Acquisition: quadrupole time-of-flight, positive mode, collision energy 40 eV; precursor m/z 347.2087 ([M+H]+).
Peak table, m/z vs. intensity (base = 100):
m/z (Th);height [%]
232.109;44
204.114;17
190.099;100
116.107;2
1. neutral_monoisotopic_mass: 346.2005
2. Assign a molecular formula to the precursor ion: C18H27N4O3+
3. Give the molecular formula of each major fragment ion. 232.109 C12H14N3O2+, 204.114 C11H14N3O+, 190.099 C10H12N3O+
4. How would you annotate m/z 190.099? C10H12N3O+
5. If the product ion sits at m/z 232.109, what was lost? C6H13NO
6. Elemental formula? C18H26N4O3
7. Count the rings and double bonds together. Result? 8
8. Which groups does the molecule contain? amide, pyridine, morpholine, pyrazole
9. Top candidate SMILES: Cc1nn(C)c2[nH]c(=O)c(CCC(=O)N3CC(C)OC(C)C3)c(C)c12
